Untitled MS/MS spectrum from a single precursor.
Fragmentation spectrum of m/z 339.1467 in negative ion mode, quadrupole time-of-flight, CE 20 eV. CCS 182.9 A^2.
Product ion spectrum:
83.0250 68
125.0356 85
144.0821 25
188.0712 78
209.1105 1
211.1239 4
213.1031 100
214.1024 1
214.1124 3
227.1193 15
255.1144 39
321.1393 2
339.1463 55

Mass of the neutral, [M-H]- basis: 339.1467 + 1.0073 = 340.1540 Da
Candidates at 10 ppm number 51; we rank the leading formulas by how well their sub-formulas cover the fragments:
C11H20N10OS -0.7 ppm, 100%
C18H20N4O3 +1.3 ppm, 100%
C13H21ClN8O +3.8 ppm, 100%
C12H21N8O2P +4.3 ppm, 100%
Fragment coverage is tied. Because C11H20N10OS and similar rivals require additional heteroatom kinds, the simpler C18H20N4O3 is chosen (+1.3 ppm; RDBE 11).
Formulas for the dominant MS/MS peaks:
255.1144 C15H15N2O2-, loss of C3H4N2O
227.1193 C14H15N2O-, loss of C4H4N2O2
213.1031 C13H13N2O-, loss of C5H6N2O2
211.1239 C14H15N2-, loss of C4H4N2O3
144.0821 C10H10N-, loss of C8H9N3O3
125.0356 C5H5N2O2-, loss of C13H14N2O
83.0250 C3H3N2O-, loss of C15H16N2O2
We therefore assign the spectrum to Cc1cc(C)c2cc(C(=O)N3CCOC(c4nnc(C)o4)C3)[nH]c2c1, a compound of formula C18H20N4O3.
